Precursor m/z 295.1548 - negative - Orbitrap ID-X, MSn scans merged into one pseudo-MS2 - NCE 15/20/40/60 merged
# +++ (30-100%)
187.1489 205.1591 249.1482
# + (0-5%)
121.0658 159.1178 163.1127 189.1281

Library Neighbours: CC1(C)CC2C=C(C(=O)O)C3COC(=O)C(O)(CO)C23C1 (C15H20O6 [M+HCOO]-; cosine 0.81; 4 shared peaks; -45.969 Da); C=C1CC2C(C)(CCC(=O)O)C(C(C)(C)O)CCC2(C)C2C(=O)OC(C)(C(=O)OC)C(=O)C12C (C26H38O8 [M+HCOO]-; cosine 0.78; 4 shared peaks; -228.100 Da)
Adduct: [M+HCOO]-
Neutral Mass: 250.1569
Formula: C15H22O3
Fragments: 249.1482 C15H21O3-, 205.1591 C14H21O-, 189.1281 C13H17O-, 187.1489 C14H19-, 159.1178 C12H15-
Rdbe: 5
Class: Prenol lipids / Sesquiterpenoids
Smiles: CC1CCC2C(C(=O)O)=CC3(O)CC(C)(C)CC123
